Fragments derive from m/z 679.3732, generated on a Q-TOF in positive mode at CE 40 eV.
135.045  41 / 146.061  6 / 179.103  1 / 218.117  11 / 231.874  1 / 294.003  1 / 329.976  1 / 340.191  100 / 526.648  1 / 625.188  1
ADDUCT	[2M+H]+
FORMULA	C21H25NO3
PRECURSOR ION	C42H51N2O6+
GROUPS	amide, alcohol, benzene ring, piperidine
SMILES	C1CC(Oc2c(C)cccc2C)CCN1C(=O)c1cccc(CO)c1
NAME	{3-[4-(2,6-dimethylphenoxy)piperidine-1-carbonyl]phenyl}methanol
